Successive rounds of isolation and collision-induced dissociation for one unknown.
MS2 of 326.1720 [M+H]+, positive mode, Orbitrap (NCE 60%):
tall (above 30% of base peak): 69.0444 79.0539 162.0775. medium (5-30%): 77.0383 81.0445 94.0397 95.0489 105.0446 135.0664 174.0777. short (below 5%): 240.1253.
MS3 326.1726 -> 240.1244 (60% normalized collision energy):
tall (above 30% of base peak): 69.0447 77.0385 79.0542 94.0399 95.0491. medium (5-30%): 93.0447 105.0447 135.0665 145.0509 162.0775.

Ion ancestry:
C16H20N7O+ -(C3H6N2O)-> C13H14N5+
Question: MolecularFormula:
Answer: C16H19N7O
Question: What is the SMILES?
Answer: OC1CC(Cn2cccn2)CC1Nc1nccc(-n2ccnc2)n1
Question: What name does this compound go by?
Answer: rac-(1R,2R)-2-{[4-(1H-imidazol-1-yl)pyrimidin-2-yl]amino}-4-[(1H-pyrazol-1-yl)methyl]cyclopentan-1-ol
